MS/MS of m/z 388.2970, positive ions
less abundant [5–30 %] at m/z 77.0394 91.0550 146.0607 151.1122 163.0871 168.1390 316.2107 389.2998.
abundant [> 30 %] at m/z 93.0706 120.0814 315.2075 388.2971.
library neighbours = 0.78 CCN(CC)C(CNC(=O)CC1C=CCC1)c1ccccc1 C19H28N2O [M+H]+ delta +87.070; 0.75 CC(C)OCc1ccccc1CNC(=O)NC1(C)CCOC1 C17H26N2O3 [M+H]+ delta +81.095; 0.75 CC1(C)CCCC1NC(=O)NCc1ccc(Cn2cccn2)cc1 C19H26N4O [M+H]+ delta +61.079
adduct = [M+H]+
formula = C23H37N3O2
fragments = 315.2075 C19H27N2O2+, 168.1390 C10H18NO+, 163.0871 C9H11N2O+, 146.0607 C9H8NO+, 120.0814 C8H10N+, 93.0706 C7H9+, 91.0550 C7H7+, 77.0394 C6H5+
diagnostic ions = 91.0550 = benzyl/tropylium, 77.0394 = phenyl
rdbe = 7
smiles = CCN(CC)Cc1ccc(CNC(=O)NC2CCC3(CCOCC3)CC2)cc1
instrument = Bruker timsTOF Pro 2
collision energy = stepped 20/40/60 eV
ccs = 214.8
